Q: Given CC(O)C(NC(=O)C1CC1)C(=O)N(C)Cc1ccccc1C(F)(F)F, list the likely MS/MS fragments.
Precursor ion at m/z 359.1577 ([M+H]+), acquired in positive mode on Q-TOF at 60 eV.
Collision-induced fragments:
s [> 30 %]:
159.0425 [C8H6F3+]
m [5–30 %]:
69.0342 [C4H5O+] / 74.0605 [C3H8NO+] / 109.0456 / 150.0723
w [≤ 5 %]:
109.0575
Collision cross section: 174.8
